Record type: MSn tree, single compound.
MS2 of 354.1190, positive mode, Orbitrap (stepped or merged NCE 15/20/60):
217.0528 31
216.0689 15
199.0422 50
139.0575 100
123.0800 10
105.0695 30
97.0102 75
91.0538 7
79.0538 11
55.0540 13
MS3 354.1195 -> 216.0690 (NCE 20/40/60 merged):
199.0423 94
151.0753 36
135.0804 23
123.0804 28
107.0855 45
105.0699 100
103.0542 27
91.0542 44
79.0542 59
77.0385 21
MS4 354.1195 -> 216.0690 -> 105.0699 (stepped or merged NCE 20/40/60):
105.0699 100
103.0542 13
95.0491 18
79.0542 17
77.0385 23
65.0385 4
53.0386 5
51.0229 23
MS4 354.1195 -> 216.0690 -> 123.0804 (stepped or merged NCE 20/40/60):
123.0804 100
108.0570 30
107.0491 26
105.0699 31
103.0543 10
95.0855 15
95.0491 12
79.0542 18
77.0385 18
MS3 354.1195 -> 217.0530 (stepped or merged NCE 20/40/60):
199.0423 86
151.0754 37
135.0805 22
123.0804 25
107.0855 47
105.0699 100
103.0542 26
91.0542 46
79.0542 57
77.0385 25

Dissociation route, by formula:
C17H24NO3S2+ -(C8H10S)-> C9H14NO3S+ -(CH5NO3S)-> C8H9+
C17H24NO3S2+ -(C8H10S)-> C9H14NO3S+ -(CH3NO2S)-> C8H11O+
adduct	[M+H]+
formula	C17H23NO3S2
smiles	COc1cc(C)c(C)cc1S(=O)(=O)NCC(C)(C)c1ccsc1
